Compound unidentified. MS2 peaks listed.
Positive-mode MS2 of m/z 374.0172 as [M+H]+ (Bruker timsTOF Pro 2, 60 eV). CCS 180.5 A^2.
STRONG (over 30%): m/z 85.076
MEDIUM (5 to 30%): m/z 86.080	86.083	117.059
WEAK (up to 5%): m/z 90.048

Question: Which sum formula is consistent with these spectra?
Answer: C13H16BrN3O3S
Question: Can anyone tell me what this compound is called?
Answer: 6-bromo-7-(piperazine-1-sulfonyl)-1,2,3,4-tetrahydroquinolin-2-one
Question: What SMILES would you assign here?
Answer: O=C1CCc2cc(Br)c(S(=O)(=O)N3CCNCC3)cc2N1
